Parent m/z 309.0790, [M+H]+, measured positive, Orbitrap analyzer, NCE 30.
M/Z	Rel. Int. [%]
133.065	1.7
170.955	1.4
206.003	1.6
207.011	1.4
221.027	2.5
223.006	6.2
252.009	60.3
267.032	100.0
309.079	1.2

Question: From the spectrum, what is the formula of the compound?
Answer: C15H16O5S
Question: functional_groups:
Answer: ester, methoxy, benzene ring
Question: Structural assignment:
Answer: COc1ccc2cc(C(=O)OC(C)C)sc(=O)c2c1OC
